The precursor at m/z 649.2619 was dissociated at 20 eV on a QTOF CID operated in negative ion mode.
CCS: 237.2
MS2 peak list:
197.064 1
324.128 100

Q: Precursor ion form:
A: [2M-H]-
Q: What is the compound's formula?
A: C16H23NO4S
Q: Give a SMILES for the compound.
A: Cc1cc(C)c(C)c(S(=O)(=O)N2CCCCC2C(=O)O)c1C
Q: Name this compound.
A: 1-(2,3,5,6-tetramethylbenzenesulfonyl)piperidine-2-carboxylic acid
